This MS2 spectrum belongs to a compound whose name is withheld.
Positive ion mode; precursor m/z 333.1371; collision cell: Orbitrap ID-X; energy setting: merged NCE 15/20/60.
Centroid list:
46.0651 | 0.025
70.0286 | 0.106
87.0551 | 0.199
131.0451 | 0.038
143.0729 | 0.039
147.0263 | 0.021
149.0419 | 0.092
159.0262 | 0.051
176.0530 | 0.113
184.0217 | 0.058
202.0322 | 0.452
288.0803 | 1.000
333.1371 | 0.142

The [M+H]+ assignment implies a neutral mass of 333.1371 - 1.0073 = 332.1298 Da.
Only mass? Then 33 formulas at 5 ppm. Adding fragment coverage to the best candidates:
C14H22FN2O4P -0.9 ppm, 64%
C16H20N4O2S -2.6 ppm, 98%
C10H19F3N4O5 -2.8 ppm, 94%
C8H22ClFN8OS -3.5 ppm, 92%
No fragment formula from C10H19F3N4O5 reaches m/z 149.0419, yet C16H20N4O2S explains it as C9H9S+.
The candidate C16H20N4O2S wins on explained fragment intensity; error -2.6 ppm, RDBE 9.
Fragment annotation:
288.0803 C14H14N3O2S+, loss of dimethylamine or ethylamine (C2H7N)
202.0322 C11H8NOS+, loss of C5H13N3O
176.0530 C10H10NS+, loss of C6H11N3O2
87.0551 C3H7N2O+, loss of C13H14N2OS
70.0286 C3H4NO+, loss of C13H17N3OS
Identification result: N-[2-(1-benzothiophen-3-yl)-2-(dimethylamino)ethyl]-2-oxoimidazolidine-1-carboxamide (C16H20N4O2S) with SMILES CN(C)C(CNC(=O)N1CCNC1=O)c1csc2ccccc12.
